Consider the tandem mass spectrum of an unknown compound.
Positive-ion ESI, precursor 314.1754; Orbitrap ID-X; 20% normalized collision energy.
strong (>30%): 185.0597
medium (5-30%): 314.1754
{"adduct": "[M+H]+", "formula": "C19H23NO3", "smiles": "COCC1CCN(C(=O)c2ccc3ccc(OC)cc3c2)CC1"}
